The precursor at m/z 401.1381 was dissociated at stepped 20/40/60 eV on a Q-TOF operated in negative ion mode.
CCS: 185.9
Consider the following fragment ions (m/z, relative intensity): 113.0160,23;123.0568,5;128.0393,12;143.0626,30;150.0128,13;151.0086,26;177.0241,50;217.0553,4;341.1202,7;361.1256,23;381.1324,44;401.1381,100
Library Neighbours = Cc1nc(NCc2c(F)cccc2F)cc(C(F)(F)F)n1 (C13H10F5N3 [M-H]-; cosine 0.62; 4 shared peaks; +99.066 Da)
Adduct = [M-H]-
Candidate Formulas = C16H21F3N6OS (+1.0 ppm), C18H22ClF3N4O (+4.9 ppm), C18H19F5N4O (-6.3 ppm), C29H19FO (+8.4 ppm); 149 CHNOPSFCl formulas within 10 ppm
Formula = C16H21F3N6OS
Neutral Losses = FH (hydrogen fluoride) to 381.1324
Smiles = CC(C(=O)NCC1CC(Nc2ncnc3scnc23)C1)N(C)CC(F)(F)F
